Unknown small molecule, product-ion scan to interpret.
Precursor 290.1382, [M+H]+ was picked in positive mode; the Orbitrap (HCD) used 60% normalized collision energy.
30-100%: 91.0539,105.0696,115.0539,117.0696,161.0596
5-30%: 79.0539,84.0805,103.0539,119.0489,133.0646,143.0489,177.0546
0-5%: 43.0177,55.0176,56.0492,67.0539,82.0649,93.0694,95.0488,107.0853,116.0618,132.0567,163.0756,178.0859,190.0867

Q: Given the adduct [M+H]+, what is the neutral mass? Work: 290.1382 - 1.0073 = 289.1309 Da.
A 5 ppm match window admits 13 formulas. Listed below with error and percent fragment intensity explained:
C16H19NO4 -1.7 ppm, 99%
C10H20N5O3P +1.9 ppm, 72%
C7H21FN5O4P -2.1 ppm, 83%
Selected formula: C16H19NO4 (error -1.7 ppm, RDBE 8).
How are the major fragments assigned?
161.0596 C10H9O2+, loss of C6H11NO2
143.0489 C10H7O+, loss of C6H13NO3
133.0646 C9H9O+, loss of C7H11NO3
117.0696 C9H9+, loss of C7H11NO4
115.0539 C9H7+, loss of C7H13NO4
105.0696 C8H9+, loss of C8H11NO4
91.0539 C7H7+, loss of C9H13NO4; benzyl/tropylium
Portions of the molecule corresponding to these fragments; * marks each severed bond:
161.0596 *C(=O)c1cccc2c1COCC2
133.0646 *c1cccc2c1COCC2
Pretty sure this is O=C(O)C1CCCCN1C(=O)c1cccc2c1COCC2 - formula checks out as C16H19NO4.
